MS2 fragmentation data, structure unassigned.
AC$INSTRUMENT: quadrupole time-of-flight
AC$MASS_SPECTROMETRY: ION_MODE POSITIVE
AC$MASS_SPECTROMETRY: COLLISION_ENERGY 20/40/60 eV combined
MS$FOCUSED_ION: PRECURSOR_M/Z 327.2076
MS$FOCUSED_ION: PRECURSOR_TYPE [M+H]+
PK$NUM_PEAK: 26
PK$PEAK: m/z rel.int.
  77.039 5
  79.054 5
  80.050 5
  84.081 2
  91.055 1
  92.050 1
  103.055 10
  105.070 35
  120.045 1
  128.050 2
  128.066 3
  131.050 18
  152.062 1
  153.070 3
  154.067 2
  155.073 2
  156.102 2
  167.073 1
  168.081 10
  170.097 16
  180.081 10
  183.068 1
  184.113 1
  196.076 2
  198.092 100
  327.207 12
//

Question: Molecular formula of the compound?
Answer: C20H26N2O2
Question: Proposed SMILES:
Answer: CCOC1CCN(C(=O)c2cccn2CCc2ccccc2)CC1
